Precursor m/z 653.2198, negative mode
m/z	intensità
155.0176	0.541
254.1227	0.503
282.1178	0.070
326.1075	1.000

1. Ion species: [2M-H]-
2. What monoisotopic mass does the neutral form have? 327.1140
3. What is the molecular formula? C15H21NO5S
4. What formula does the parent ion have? C30H41N2O10S2-
5. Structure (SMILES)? CC(C)(C)CN(CC(=O)O)C(=O)c1ccc(S(C)(=O)=O)cc1
6. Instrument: Bruker timsTOF Pro 2
7. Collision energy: 40 eV
8. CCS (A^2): 247.7
